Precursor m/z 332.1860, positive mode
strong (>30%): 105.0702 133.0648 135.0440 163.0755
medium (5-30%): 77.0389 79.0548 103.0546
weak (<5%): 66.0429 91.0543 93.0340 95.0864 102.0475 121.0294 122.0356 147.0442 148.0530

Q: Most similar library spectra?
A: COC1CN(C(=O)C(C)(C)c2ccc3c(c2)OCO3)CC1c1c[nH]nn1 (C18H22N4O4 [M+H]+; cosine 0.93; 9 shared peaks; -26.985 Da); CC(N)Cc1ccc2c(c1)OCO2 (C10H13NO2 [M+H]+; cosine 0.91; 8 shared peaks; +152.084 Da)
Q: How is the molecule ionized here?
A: [M+H]+
Q: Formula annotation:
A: C19H25NO4
Q: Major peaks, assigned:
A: 163.0755 C10H11O2+, 133.0648 C9H9O+, 105.0702 C8H9+
Q: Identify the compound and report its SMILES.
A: CC(C)(C(=O)NCC12CCCC1OCC2)c1ccc2c(c1)OCO2
Q: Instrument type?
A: Bruker timsTOF Pro 2
Q: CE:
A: 60 eV
Q: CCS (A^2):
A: 179.1
